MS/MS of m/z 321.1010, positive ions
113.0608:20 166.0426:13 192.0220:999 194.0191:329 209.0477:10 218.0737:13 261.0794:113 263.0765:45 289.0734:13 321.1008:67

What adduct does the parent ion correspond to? [M+H]+
Molecular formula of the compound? C16H17ClN2O3
Looking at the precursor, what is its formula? C16H18ClN2O3+
Assigned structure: COC(=O)C(NC(=O)c1c(Cl)c2ccccc2n1C)C1CC1
Which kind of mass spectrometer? Bruker timsTOF Pro 2
CE: 20 eV
CCS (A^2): 169.1
